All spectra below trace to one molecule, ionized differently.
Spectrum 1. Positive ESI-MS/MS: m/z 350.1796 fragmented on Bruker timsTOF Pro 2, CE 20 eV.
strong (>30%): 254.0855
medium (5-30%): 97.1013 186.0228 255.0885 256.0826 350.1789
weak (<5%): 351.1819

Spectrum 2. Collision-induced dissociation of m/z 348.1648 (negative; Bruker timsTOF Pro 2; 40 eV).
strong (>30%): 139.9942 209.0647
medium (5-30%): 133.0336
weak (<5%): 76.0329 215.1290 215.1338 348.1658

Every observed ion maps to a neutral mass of 349.1723 from 350.1796 as [M+H]+; 349.1721 from 348.1648 as [M-H]-.
{"formula": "C19H27NO3S", "fragments": "from the [M+H]+ precursor, 254.0855 C12H16NO3S+, 186.0228 C7H8NO3S+, 97.1013 C7H13+", "smiles": "CC1(NC(=O)c2ccc(S(=O)(=O)C3CCCC3)cc2)CCCCC1"}
